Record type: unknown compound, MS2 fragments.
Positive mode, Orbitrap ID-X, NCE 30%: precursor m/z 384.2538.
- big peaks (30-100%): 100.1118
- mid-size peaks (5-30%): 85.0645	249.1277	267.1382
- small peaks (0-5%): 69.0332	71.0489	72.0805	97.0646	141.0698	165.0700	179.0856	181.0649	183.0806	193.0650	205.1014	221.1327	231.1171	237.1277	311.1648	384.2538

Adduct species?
[M+H]+
What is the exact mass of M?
383.2460
Precursor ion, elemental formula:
C24H34NO3+
Formula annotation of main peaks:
249.1277 C18H17O+; 100.1118 C6H14N+; 85.0645 C5H9O+
Peak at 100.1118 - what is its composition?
C6H14N+
Which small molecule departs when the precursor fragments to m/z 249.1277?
C6H17NO2
What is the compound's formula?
C24H33NO3
What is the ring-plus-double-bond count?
9
To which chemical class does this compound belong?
Benzenoids > Naphthalenes
Predicted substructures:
ester; tertiary amine; benzene ring
Assigned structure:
CCN(CC)CCOC(=O)C(Cc1cccc2ccccc12)CC1CCCO1
Name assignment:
nafronyl
